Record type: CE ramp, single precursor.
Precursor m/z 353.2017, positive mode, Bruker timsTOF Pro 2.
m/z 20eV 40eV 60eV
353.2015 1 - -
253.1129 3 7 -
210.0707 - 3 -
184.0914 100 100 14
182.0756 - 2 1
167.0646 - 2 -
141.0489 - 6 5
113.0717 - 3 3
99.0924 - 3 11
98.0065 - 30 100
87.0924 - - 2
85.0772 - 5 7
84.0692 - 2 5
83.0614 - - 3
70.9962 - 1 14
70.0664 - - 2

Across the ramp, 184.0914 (C8H14N3S+) is the base peak at the low end and 98.0065 (C4H4NS+) at the high end.
- Which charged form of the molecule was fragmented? [M+H]+
- Which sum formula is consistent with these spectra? C17H28N4O2S
- Any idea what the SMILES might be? O=C(NCCOC1CCCCC1)N1CCN(Cc2cscn2)CC1
